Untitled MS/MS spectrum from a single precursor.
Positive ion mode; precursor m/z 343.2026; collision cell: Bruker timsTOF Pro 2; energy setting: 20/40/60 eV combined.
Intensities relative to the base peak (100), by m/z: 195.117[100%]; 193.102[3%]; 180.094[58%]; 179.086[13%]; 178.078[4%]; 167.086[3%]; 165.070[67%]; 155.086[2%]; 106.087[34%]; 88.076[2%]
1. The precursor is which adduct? [M+H]+
2. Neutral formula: C20H26N2O3
3. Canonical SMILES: COCC(O)CNC(=O)NC(c1cccc(C)c1)c1cccc(C)c1
4. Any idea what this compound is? 1-[bis(3-methylphenyl)methyl]-3-[(2R)-2-hydroxy-3-methoxypropyl]urea
